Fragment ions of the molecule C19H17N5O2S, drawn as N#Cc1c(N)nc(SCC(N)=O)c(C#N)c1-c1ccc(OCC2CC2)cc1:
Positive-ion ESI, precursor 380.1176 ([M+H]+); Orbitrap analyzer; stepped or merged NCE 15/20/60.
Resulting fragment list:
intense at m/z 363.0911 [C19H15N4O2S+]; 309.0444 [C15H9N4O2S+]; 281.0498 [C14H9N4OS+]; 254.0384; 55.0540 [C4H7+].
moderate at m/z 380.1184 [C19H18N5O2S+]; 280.0417; 264.0231 [C14H6N3OS+]; 263.0392 [C14H7N4S+]; 252.0233 [C13H6N3OS+]; 248.0688; 237.0120.
faint at m/z 293.0489 [C15H9N4OS+]; 253.0538 [C13H9N4S+].
